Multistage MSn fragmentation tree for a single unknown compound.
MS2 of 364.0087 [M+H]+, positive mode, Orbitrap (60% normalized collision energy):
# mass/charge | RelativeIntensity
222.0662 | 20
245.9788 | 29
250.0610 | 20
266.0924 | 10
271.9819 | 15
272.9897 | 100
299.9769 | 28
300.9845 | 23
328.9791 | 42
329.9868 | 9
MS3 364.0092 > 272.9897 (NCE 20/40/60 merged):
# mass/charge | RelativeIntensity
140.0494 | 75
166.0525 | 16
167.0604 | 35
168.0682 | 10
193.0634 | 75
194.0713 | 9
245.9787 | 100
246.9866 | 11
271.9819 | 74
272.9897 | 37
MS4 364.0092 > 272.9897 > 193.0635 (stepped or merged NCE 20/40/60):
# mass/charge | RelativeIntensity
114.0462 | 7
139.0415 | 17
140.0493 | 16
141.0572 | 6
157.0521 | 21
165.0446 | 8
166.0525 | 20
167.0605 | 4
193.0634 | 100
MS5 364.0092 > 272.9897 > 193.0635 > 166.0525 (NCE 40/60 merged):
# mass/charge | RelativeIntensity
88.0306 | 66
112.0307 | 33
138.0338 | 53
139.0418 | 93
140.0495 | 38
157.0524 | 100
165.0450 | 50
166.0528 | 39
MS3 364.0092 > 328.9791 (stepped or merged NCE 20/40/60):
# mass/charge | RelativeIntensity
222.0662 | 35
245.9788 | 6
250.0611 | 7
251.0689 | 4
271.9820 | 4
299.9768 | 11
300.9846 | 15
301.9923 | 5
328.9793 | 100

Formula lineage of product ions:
C15H12BrFN3O2+ -(CH4F)-> C14H8BrN3O2+
{"formula": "C15H11BrFN3O2", "smiles": "COc1cc2c(Nc3ccc(Br)cc3F)ncnc2cc1O"}
